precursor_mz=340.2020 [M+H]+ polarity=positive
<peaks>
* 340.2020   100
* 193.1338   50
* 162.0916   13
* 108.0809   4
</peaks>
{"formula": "C20H25N3O2", "fragments": "193.1338 C11H17N2O+; 162.0916 C10H12NO+; 108.0809 C7H10N+", "class": "Organoheterocyclic compounds > Indoles and derivatives > N-alkylindoles", "groups": "amide, methoxy, benzene ring, indole", "smiles": "COc1ccc2c(ccn2CCCNC(=O)Cn2c(C)ccc2C)c1", "name": "2-(2,5-dimethyl-1H-pyrrol-1-yl)-N-[3-(5-methoxy-1H-indol-1-yl)propyl]acetamide", "instrument": "Orbitrap ID-X", "collision_energy": "NCE 20"}
